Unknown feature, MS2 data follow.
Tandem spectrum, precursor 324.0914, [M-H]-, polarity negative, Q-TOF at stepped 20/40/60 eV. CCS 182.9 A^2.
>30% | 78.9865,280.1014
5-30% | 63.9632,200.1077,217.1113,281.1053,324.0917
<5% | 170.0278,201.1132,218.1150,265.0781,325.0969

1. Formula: C15H19NO5S
2. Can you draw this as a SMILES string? C(C(=O)Nc1cc(C(=O)O)cc(S(C)(=O)=O)c1)C(C)C1CC1
3. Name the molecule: 3-(3-cyclopropylbutanamido)-5-methanesulfonylbenzoic acid
